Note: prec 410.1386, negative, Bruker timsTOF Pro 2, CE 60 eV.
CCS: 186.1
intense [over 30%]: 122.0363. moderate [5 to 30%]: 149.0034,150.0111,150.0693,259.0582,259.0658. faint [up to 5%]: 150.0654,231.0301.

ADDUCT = [M-H]-
FORMULA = C21H22ClN5O2
FRAGMENTS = 150.0111 C8H5ClN-; 149.0034 C8H4ClN-; 122.0363 C5H4N3O-
SMILES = C1CCN1c1cnn(C2CCCN(C(=O)c3cc4ccc(Cl)cc4[nH]3)C2)c(=O)c1
